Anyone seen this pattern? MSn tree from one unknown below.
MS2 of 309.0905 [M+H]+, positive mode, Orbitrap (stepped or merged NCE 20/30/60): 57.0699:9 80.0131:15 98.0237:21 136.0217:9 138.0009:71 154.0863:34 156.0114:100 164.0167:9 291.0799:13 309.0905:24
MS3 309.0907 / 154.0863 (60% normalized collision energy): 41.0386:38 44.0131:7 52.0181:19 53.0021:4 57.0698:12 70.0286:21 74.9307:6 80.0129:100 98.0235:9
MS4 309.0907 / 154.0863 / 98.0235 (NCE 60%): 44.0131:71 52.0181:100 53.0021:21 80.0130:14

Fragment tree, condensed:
C14H17N2O4S+, minus C6H5NO2S gives C8H12NO2+, minus C4H8 gives C4H4NO2+
Formula	C14H16N2O4S
Smiles	N1(CCCC)C(=O)CC(Sc2ncccc2C(=O)O)C1=O
Name	2-[(1-butyl-2,5-dioxo-3-pyrrolidinyl)sulfanyl]nicotinic acid
